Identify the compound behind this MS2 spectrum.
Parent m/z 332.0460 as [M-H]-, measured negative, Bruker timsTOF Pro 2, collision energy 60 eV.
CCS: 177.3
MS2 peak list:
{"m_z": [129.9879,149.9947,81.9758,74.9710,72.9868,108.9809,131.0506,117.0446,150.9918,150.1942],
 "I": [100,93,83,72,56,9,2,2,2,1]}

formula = C11H13F2N5OS2
smiles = Cc1cnc(C(C)CNC(=O)Nc2nnc(C(F)F)s2)s1
name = 3-[5-(difluoromethyl)-1,3,4-thiadiazol-2-yl]-1-[2-(5-methyl-1,3-thiazol-2-yl)propyl]urea
